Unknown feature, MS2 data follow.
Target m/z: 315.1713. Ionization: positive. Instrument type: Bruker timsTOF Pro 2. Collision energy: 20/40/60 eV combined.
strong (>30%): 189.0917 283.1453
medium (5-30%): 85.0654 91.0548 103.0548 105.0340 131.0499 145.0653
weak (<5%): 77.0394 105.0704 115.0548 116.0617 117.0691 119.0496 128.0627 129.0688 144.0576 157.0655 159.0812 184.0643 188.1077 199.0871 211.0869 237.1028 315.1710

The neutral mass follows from [M+H]+ as 315.1713 - 1.0073 = 314.1640 Da.
Considering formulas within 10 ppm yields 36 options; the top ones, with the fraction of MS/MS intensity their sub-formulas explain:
C11H22N8OS +0.9 ppm, 92%
C18H22N2O3 +3.1 ppm, 96%
C8H20F2N8O3 +4.4 ppm, 82%
C12H23N6O2P +6.4 ppm, 95%
Given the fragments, C18H22N2O3 is the most plausible formula (+3.1 ppm; RDBE 9).
Which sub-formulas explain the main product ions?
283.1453 C17H19N2O2+, loss of methanol (CH4O)
131.0499 C9H7O+, loss of C9H16N2O2
103.0548 C8H7+, loss of C10H16N2O3
91.0548 C7H7+, loss of C11H16N2O3; benzyl/tropylium
85.0654 C5H9O+, loss of C13H14N2O2
Cleaved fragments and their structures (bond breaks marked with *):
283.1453 *C1(c2noc(-c3ccc(C4CCCOC4)cc3)n2)CCC1
Spectrum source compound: COC1(c2noc(-c3ccc(C4CCCOC4)cc3)n2)CCC1, C18H22N2O3.
